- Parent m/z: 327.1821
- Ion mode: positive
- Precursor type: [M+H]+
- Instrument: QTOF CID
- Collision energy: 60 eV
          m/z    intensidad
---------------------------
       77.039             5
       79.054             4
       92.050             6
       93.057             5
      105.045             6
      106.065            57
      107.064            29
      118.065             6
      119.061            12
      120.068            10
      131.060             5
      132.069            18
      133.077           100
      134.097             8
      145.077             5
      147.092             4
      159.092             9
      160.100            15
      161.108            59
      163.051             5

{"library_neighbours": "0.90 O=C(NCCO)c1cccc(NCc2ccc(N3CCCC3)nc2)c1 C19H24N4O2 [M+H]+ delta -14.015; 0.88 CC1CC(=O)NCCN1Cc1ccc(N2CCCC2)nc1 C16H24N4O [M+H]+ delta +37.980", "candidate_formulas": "C18H22N4O2 (+1.7 ppm), C13H28FN2O4P (-6.9 ppm), C16H32Cl2O2 (-9.5 ppm), C14H18N10 (+9.9 ppm); 34 CHNOPSFCl formulas within 10 ppm", "formula": "C18H22N4O2", "fragments": "161.108 C10H13N2+; 133.077 C8H9N2+; 106.065 C7H8N+", "groups": "amide; methoxy; aniline nitrogen; benzene ring; pyridine; pyrrolidine", "smiles": "COc1ccc(C(N)=O)cc1NCc1ccc(N2CCCC2)nc1"}
